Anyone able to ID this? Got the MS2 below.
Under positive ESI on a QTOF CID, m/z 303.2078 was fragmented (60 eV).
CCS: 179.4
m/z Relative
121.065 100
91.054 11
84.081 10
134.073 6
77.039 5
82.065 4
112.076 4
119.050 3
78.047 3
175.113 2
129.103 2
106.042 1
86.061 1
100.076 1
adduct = [M+H]+
formula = C18H26N2O2
smiles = COc1ccc(C2(NC(=O)C3CCN(C)C3)CCCC2)cc1
